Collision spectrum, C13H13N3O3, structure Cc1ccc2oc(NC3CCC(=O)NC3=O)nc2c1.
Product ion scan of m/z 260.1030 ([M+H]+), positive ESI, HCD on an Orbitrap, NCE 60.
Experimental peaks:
56.0493   42 [C3H6N+] | 79.0540   97 | 84.0441   111 [C4H6NO+] | 95.0488   34 |
107.0489   172 | 132.0443   27 [C8H6NO+] | 134.0598   55 [C8H8NO+] | 143.0727   25 |
144.0806   52 | 146.0598   40 [C9H8NO+] | 147.0550   42 [C8H7N2O+] | 147.0676   238 |
148.0629   66 [C8H8N2O+] | 149.0708   348 [C8H9N2O+] | 160.0755   103 [C10H10NO+] | 170.0598   35 [C11H8NO+] |
172.0628   27 [C10H8N2O+] | 187.0865   999 [C11H11N2O+] | 215.0815   26 [C12H11N2O2+]
